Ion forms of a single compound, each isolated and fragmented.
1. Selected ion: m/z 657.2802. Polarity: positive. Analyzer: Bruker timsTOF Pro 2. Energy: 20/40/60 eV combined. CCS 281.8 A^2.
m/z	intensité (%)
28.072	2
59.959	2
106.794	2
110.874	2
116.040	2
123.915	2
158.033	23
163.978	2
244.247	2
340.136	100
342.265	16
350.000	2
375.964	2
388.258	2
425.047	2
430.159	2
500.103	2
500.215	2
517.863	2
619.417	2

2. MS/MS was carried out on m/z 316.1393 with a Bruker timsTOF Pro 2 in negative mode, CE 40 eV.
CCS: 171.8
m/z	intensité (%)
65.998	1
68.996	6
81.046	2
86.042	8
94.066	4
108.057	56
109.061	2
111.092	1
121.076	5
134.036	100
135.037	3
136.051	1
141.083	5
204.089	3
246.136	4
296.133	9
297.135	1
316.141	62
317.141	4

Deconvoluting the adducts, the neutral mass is 317.1455 from 657.2802 as [2M+Na]+; 317.1466 from 316.1393 as [M-H]-.
1. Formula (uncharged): C13H18F3N5O
2. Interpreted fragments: from the [M-H]- precursor, 296.133 C13H16F2N5O-; 134.036 C6H4N3O-; 108.057 C5H6N3-; 86.042 C4H5FN-; 68.996 CF3-
3. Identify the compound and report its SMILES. Cc1nnccc1NC(=O)N1CCN(CC(F)(F)F)C(C)C1
4. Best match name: 3-methyl-N-(3-methylpyridazin-4-yl)-4-(2,2,2-trifluoroethyl)piperazine-1-carboxamide
